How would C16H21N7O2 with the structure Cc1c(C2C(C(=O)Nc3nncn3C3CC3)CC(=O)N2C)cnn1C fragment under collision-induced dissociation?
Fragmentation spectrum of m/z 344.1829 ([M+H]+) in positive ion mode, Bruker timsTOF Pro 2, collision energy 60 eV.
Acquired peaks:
abundant:
161.072 [C9H9N2O+],151.063 [C6H7N4O+],138.104 [C7H12N3+],135.092 [C8H11N2+],133.078 [C8H9N2+]
less abundant:
149.068,136.102 [C8H12N2+],125.080,121.075 [C7H9N2+],120.069 [C7H8N2+],109.078 [C6H9N2+],107.062 [C6H7N2+],97.077 [C5H9N2+],94.066 [C6H8N+],80.050 [C5H6N+],79.055
CCS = 180.4
